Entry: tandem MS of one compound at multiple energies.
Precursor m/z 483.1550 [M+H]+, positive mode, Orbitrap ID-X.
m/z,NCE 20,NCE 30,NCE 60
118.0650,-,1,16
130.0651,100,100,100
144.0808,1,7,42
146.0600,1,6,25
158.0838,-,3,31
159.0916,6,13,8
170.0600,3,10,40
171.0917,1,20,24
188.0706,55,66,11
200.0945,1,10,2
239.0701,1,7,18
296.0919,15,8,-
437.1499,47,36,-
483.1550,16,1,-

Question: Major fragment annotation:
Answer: 437.1499 C27H21N2O4+, 296.0919 C17H14NO4+, 239.0701 C15H11O3+, 188.0706 C11H10NO2+, 171.0917 C11H11N2+, 170.0600 C11H8NO+, 159.0916 C10H11N2+, 158.0838 C10H10N2+
Question: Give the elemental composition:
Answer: C28H22N2O6
Question: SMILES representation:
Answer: O=C(COc1ccc2c(-c3ccccc3)cc(=O)oc2c1)NC(Cc1c[nH]c2ccccc12)C(=O)O
